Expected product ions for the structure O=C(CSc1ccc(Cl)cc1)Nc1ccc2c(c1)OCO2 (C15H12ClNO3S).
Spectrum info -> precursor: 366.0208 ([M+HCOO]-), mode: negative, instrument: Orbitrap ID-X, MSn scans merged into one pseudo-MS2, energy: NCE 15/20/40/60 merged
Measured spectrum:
mz        abundance label
44.9977   30        CHO2-
111.0006  71        C6H4Cl-
121.0117  55        C7H5S-
126.0115  31
134.0246  23        C7H4NO2-
136.0403  23        C7H6NO2-
137.0065  53
142.9726  998       C6H4ClS-
156.9883  900       C7H6ClS-
182.9675  234       C8H4ClOS-
192.9963  163       C9H5O3S-
246.0324  51
320.0150  1000      C15H11ClNO3S-
